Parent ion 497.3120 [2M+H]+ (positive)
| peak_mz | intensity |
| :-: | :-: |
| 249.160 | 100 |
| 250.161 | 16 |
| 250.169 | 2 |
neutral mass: 248.1525
formula: C14H20N2O2
fragments: 249.160 C14H21N2O2+
instrument: Bruker timsTOF Pro 2
collision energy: 20 eV
ccs: 220.8
